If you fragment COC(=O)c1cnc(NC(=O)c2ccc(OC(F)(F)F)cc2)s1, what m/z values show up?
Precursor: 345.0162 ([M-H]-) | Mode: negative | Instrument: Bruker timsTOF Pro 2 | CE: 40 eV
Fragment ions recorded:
MZ:
84.991, 97.995, 128.989, 156.000, 229.023, 286.003, 345.017
I:
60, 22, 57, 186, 999, 28, 158
Collision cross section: 173.2
